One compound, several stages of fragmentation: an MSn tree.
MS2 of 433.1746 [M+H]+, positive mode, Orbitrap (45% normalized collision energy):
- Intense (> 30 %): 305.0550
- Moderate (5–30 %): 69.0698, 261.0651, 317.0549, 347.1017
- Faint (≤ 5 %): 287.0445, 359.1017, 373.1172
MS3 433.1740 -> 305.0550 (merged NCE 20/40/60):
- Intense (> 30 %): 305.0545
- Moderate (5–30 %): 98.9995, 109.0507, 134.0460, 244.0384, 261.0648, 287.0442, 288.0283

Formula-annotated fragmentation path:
C20H26ClN6O3+ -(C8H16O)-> C12H10ClN6O2+
FORMULA: C20H25ClN6O3
SMILES: CC(C)C(CO)Nc1nc(Nc2ccc(C(=O)O)c(Cl)c2)c2ncn(C(C)C)c2n1
NAME: Purvalanol B
